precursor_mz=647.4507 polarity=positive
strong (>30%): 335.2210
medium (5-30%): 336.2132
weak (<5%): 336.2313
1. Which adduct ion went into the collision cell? [2M+Na]+
2. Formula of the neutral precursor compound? C19H28N4
3. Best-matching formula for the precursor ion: C38H56N8Na+
4. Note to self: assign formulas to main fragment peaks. 335.2210 C19H28N4Na+
5. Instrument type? Bruker timsTOF Pro 2
6. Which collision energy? 20 eV
7. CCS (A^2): 259.7
